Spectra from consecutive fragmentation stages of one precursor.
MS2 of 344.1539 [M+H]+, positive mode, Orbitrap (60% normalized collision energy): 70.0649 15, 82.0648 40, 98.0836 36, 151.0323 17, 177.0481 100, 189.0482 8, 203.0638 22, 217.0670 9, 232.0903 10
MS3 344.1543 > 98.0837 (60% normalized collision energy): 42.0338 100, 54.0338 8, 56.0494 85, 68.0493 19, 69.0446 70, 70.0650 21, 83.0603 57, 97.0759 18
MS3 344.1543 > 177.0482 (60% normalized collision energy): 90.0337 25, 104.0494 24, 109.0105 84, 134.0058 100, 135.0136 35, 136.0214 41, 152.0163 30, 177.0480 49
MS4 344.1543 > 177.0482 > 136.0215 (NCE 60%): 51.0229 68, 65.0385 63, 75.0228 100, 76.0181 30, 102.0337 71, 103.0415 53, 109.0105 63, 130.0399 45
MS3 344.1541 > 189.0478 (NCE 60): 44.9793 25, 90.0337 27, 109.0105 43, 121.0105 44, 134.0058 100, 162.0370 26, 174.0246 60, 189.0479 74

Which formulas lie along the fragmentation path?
C17H22N5OS+ -(C12H12N3OS)-> C5H10N2+
C17H22N5OS+ -(C8H13N3O)-> C9H9N2S+ -(C2H3N)-> C7H6NS+
C17H22N5OS+ -(C7H13N3O)-> C10H9N2S+
Q: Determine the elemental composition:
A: C17H21N5OS
Q: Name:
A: 3-(4-{[3-(propan-2-yl)-1,2,4-oxadiazol-5-yl]methyl}piperazin-1-yl)-1,2-benzothiazole
Q: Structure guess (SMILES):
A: CC(C)c1noc(CN2CCN(c3nsc4ccccc34)CC2)n1
